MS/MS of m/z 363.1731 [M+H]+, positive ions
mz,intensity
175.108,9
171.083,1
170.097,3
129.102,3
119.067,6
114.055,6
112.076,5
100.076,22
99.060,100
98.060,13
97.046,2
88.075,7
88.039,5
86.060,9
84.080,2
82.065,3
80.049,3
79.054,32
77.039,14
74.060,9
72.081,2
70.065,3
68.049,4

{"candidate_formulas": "C16H24F2N2O5 (+1.4 ppm), C14H26F4N2O2S (+2.0 ppm), C17H31O4PS (-6.2 ppm), C19H26ClF3O (+9.4 ppm), C11H23ClN10O2 (-9.9 ppm); 75 CHNOPSFCl formulas within 10 ppm", "formula": "C16H24F2N2O5", "fragments": "175.108 C7H15N2O3+, 100.076 C5H10NO+, 99.060 C6H8F+, 98.060 C5H8NO+, 86.060 C4H8NO+, 79.054 C6H7+, 77.039 C6H5+, 74.060 C3H8NO+", "groups": "carboxylic acid, amide, morpholine", "name": "2-(N-{[4-(4,4-difluorocyclohexanecarbonyl)morpholin-2-yl]methyl}acetamido)acetic acid", "smiles": "CC(=O)N(CC(=O)O)CC1CN(C(=O)C2CCC(F)(F)CC2)CCO1", "instrument": "Bruker timsTOF Pro 2", "collision_energy": "60 eV", "ccs": "182.5"}
